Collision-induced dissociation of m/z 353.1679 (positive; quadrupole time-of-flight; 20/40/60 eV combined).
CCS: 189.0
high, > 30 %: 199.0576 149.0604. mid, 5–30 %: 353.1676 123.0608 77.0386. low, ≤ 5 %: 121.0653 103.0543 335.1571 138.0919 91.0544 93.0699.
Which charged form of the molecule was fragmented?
[M+H]+
Neutral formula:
C18H22F2N2O3
Name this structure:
4-(difluoromethoxy)-3,5-dimethyl-N-{6-oxo-5-azaspiro[3.5]nonan-9-yl}benzamide
Which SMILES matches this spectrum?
Cc1cc(C(=O)NC2CCC(=O)NC23CCC3)cc(C)c1OC(F)F
